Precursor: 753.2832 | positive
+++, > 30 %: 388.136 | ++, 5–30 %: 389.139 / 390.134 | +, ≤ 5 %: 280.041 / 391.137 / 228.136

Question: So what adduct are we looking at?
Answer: [2M+Na]+
Question: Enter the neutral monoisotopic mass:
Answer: 365.1461
Question: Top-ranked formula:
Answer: C19H24FNO3S
Question: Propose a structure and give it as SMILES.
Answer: CC(CC(=O)N1CC2(CCC2)C1C1CC1)S(=O)(=O)c1ccc(F)cc1
Question: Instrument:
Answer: Bruker timsTOF Pro 2
Question: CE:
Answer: 40 eV
Question: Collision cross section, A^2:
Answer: 273.0
